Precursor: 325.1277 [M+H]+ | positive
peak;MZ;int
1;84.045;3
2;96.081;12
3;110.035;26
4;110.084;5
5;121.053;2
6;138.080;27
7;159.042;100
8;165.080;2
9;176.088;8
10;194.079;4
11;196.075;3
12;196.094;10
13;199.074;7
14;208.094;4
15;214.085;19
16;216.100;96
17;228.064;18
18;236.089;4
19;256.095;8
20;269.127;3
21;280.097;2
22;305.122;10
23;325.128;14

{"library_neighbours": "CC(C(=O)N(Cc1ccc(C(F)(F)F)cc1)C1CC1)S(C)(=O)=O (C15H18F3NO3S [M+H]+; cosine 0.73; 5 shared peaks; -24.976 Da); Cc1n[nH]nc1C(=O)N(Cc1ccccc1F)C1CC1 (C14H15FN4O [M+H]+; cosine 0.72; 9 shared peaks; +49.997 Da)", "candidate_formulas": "C10H13FN10O2 (-0.8 ppm), C12H25ClN4S2 (-1.5 ppm), C12H16F4N4O2 (-1.6 ppm), C15H15F3N4O (+1.9 ppm), C11H22Cl2N6O (-8.6 ppm); 53 CHNOPSFCl formulas within 10 ppm", "formula": "C15H15F3N4O", "fragments": "305.122 C15H15F2N4O+, 228.064 C11H9F3NO+, 216.100 C11H13F3N+, 214.085 C11H11F3N+, 199.074 C11H10F3+, 196.094 C11H12F2N+, 159.042 C8H6F3+, 110.035 C4H4N3O+", "smiles": "Cc1n[nH]nc1C(=O)N(Cc1ccccc1C(F)(F)F)C1CC1", "instrument": "Bruker timsTOF Pro 2", "collision_energy": "20 eV"}
